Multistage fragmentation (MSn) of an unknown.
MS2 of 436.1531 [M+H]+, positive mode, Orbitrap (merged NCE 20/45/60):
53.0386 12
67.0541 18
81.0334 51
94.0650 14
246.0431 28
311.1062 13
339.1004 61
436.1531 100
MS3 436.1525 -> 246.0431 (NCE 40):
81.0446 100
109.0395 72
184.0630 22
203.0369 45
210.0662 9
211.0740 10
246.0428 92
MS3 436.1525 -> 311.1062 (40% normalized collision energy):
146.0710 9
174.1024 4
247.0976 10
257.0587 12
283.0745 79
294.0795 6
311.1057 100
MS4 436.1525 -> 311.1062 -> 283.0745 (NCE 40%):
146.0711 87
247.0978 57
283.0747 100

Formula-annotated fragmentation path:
C23H23ClN5O2+ -(C6H7NO2)-> C17H16ClN4+ -(C2H4)-> C15H12ClN4+
Question: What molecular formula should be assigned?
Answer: C23H22ClN5O2
Question: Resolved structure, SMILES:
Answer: O=C(NCc1ccco1)C1CCCN(c2nccn3nc(-c4ccccc4Cl)cc23)C1
Question: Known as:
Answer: 1-[2-(2-CHLOROPHENYL)PYRAZOLO[1,5-A]PYRAZIN-4-YL]-N-[(FURAN-2-YL)METHYL]PIPERIDINE-3-CARBOXAMIDE
